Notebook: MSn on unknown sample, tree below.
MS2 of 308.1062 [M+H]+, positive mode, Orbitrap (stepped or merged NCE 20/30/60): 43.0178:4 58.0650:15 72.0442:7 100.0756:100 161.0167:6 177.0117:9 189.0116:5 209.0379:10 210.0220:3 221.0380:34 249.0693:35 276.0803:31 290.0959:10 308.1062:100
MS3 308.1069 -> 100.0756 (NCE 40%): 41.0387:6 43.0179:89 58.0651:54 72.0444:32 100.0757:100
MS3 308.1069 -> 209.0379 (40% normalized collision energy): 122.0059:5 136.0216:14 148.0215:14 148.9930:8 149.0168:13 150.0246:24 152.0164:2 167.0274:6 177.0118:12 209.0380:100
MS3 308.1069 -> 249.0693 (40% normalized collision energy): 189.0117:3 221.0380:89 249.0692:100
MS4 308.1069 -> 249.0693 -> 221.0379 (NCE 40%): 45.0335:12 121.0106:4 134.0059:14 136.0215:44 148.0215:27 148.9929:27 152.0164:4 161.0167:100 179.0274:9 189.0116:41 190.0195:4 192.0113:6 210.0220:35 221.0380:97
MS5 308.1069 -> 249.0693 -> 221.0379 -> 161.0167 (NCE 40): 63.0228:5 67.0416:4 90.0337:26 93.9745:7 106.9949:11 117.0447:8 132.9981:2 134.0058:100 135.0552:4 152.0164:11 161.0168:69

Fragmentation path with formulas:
C14H18N3O3S+ -(C9H8N2O2S)-> C5H10NO+
C14H18N3O3S+ -(C5H9NO)-> C9H9N2O2S+
C14H18N3O3S+ -(C2H5NO)-> C12H13N2O2S+ -(C2H4)-> C10H9N2O2S+ -(C2H4O2)-> C8H5N2S+
formula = C14H17N3O3S
smiles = COC(=O)c1cnc(NCCCNC(C)=O)c2ccsc12
